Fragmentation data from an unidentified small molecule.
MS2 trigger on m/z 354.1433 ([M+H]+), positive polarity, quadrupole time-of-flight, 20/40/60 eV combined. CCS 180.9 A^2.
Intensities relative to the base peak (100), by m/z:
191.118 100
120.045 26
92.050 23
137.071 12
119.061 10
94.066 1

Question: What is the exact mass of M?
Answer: 353.1351
Question: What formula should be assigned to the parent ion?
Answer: C17H19F3N3O2+
Question: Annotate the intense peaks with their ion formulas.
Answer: 137.071 C7H9N2O+; 120.045 C7H6NO+; 119.061 C7H7N2+
Question: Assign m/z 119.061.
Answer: C7H7N2+
Question: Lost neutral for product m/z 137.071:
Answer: C10H10F3NO
Question: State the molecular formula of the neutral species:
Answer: C17H18F3N3O2
Question: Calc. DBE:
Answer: 9
Question: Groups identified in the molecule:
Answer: amide, pyridine, trifluoromethyl
Question: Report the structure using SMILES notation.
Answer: Cc1ncccc1C(=O)NC(C)(C)COc1ccc(C(F)(F)F)cn1
